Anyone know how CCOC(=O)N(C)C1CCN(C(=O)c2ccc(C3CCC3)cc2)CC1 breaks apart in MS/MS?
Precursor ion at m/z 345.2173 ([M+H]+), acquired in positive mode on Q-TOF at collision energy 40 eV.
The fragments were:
MZ	103.0545	131.0498	159.0812
I(rel)	8	100	71
annotation	C8H7+	C9H7O+	C11H11O+
Collision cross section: 192.8
